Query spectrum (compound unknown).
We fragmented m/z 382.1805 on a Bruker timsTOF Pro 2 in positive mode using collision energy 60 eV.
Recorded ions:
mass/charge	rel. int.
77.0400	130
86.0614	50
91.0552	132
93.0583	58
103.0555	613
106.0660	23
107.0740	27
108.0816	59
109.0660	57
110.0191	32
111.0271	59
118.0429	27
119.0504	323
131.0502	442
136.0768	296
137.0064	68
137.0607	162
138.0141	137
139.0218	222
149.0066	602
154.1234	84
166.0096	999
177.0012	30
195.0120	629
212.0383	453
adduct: [M+H]+
formula: C18H27N3O4S
smiles: Cc1cc(C(=O)N2CCC(N3CCOCC3)C2C)cc(S(N)(=O)=O)c1C
name: 2,3-dimethyl-5-[(2R,3R)-2-methyl-3-(morpholin-4-yl)pyrrolidine-1-carbonyl]benzene-1-sulfonamide
